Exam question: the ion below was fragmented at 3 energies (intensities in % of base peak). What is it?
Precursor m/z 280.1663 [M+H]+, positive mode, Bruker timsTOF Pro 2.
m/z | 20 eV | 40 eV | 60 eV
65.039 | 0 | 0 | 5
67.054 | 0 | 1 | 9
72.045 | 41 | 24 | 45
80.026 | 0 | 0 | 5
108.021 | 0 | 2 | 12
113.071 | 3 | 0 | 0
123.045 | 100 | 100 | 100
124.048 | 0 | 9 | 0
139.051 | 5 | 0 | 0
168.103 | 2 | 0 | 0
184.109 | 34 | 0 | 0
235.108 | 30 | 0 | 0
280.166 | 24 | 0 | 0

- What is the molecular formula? C14H21N3O3
- SMILES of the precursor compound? CCc1ccc(C(=O)N2CCN(C(=O)N(C)C)CC2)o1
- Putative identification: 4-(5-ethylfuran-2-carbonyl)-N,N-dimethylpiperazine-1-carboxamide
